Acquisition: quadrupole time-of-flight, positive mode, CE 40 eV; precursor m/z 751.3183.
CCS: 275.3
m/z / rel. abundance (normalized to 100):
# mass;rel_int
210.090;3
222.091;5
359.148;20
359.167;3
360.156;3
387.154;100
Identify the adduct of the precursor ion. [2M+Na]+
State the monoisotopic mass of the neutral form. 364.1648
What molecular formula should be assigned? C19H20N6O2
Which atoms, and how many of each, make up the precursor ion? C38H40N12NaO4+
Best-matching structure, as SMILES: C1CCN(C(=O)c2cccc(COc3ccc(C)nc3)c2)C1c1nnn[nH]1
